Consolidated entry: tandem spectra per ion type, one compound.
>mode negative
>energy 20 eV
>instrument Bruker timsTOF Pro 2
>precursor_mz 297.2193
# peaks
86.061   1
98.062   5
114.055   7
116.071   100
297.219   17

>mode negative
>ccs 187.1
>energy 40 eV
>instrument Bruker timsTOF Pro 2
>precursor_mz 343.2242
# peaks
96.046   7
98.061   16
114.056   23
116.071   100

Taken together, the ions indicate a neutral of 298.2266 from 297.2193 as [M-H]-, 298.2260 from 343.2242 as [M+HCOO]-.
Formula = C16H30N2O3
Fragments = from the [M-H]- precursor, 116.071 C5H10NO2-; 114.055 C5H8NO2-; 98.062 C5H8NO-
Smiles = CC(C)C1CCCC(NC(=O)N2CC(O)CC2CO)CC1
